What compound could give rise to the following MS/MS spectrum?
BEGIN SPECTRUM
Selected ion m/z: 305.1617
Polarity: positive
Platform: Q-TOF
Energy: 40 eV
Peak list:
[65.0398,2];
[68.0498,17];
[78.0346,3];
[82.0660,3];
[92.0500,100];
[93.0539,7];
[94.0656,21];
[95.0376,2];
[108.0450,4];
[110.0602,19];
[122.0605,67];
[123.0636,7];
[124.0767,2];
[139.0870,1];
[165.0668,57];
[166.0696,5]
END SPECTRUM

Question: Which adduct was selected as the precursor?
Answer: [M+H]+
Question: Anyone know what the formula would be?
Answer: C15H20N4O3
Question: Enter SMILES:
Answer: C(c1c(C)noc1C)N(C)C(=O)NCc1cccnc1OC
